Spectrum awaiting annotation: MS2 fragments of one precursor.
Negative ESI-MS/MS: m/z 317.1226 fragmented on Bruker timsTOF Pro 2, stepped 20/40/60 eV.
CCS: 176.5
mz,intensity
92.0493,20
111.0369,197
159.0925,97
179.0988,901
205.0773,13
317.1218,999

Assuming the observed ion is [M-H]-, M is 317.1226 + 1.0073 = 318.1299 Da.
formula_candidates=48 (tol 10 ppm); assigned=C16H16F2N4O; error=+2.1 ppm; rdbe=10
Top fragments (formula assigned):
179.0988 C10H12FN2-, loss of C6H3FN2O
159.0925 C10H11N2-, loss of C6H4F2N2O
111.0369 C5H4FN2-, loss of C11H11FN2O
Give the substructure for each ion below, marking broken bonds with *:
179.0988 *N1CCN(c2ccccc2F)CC1
159.0925 *c1ccccc1N1CCN(*)CC1
111.0369 *Nc1ccncc1F
Conclusion: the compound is N(C(=O)N1CCN(c2ccccc2F)CC1)c1ccncc1F, formula C16H16F2N4O.
